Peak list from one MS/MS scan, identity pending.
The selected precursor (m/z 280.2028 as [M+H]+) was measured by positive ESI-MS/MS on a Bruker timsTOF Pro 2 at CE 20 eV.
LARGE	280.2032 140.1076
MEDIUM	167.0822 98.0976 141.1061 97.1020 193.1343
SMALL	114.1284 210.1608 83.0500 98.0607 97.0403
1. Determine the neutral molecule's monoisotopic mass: 279.1947
2. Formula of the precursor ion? C15H26N3O2+
3. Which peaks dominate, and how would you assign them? 210.1608 C11H20N3O+, 167.0822 C8H11N2O2+, 140.1076 C8H14NO+, 114.1284 C7H16N+, 98.0976 C6H12N+, 97.1020 C7H13+
4. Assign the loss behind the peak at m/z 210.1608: C4H6O
5. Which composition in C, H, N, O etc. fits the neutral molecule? C15H25N3O2
6. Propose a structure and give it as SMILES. CCCc1ncc(CNC(=O)N2CC(C)CC2(C)C)o1
